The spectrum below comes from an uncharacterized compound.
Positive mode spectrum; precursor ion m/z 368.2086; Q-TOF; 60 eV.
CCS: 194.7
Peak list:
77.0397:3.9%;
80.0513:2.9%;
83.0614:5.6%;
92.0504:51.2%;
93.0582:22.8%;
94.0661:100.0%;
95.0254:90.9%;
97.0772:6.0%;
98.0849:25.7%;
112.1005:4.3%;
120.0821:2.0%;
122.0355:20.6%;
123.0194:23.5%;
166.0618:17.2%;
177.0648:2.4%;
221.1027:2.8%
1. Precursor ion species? [M+H]+
2. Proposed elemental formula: C20H25N5O2
3. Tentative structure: CC1CN(Cc2cccnc2)CCN1C(=O)c1cnc(OCC2CC2)cn1
